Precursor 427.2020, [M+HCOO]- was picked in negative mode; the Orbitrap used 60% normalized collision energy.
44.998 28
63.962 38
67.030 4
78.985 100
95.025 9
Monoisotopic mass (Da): 382.2039. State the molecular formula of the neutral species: C18H30N4O3S. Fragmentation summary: 78.985 CH3O2S-, 67.030 C3H3N2-, 63.962 O2S-. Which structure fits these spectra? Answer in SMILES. Cn1cc(NC(=O)N2CCCC(CS(C)(=O)=O)C2)c(C2CCCCC2)n1.
